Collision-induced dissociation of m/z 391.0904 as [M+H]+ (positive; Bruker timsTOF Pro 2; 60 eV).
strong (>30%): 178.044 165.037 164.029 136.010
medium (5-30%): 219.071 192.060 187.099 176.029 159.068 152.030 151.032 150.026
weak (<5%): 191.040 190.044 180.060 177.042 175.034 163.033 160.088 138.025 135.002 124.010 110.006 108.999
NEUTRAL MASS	390.0820
PRECURSOR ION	C17H19N4O3S2+
FRAGMENTS	178.044 C8H8N3S+, 164.029 C7H6N3S+, 136.010 C6H4N2S+
FORMULA	C17H18N4O3S2
RDBE	11
GROUPS	methoxy, aniline nitrogen, sulfonamide, benzene ring, piperazine, thiophene, pyrimidine
SMILES	COc1ccccc1S(=O)(=O)N1CCN(c2ncnc3ccsc23)CC1
